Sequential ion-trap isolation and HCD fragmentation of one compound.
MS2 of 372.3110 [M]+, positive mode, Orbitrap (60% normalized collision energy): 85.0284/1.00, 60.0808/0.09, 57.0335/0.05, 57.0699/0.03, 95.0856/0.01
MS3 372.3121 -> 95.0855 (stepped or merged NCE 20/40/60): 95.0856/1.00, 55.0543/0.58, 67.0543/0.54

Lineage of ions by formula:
C21H42NO4+ -(C14H31NO4)-> C7H11+
1. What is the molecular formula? C21H42NO4+
2. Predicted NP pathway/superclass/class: Fatty acids > Fatty esters > Fatty acyl carnitines
3. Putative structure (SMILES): CCCCCCCCCCCCCC(=O)OC(CC(=O)O)C[N+](C)(C)C
4. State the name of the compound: Tetradecanoylcarnitine
